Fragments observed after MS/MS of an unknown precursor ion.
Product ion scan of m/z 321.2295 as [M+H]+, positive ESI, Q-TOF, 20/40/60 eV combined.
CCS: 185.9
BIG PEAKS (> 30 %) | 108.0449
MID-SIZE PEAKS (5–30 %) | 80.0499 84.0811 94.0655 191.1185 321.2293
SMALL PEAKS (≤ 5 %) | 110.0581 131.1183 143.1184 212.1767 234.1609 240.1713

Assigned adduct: [M+H]+. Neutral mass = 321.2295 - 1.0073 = 320.2222 Da.
The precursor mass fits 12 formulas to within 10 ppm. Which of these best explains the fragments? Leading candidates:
C10H28N10S +1.0 ppm, 24%
C17H28N4O2 +3.1 ppm, 99%
C12H29ClN8 +5.8 ppm, 70%
C10H25FN10O +7.9 ppm, 33%
C22H28N2 -9.4 ppm, 24%
Highest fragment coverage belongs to C17H28N4O2, which deviates by +3.1 ppm and has RDBE 6.
Major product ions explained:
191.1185 C11H15N2O+, loss of C6H14N2O
108.0449 C6H6NO+, loss of C11H23N3O
94.0655 C6H8N+, loss of C11H21N3O2
84.0811 C5H10N+, loss of C12H19N3O2; tetrahydropyridinium (piperidine type)
80.0499 C5H6N+, loss of C12H23N3O2
Which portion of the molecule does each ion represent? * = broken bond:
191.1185 *C1CCN(C(=O)c2cccn2C)CC1
108.0449 *C(=O)c1cccn1C
84.0811 *C1CCN(*)CC1
80.0499 *c1cccn1C
This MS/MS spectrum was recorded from CC(C)NC(=O)CN(C)C1CCN(C(=O)c2cccn2C)CC1, which has the formula C17H28N4O2.
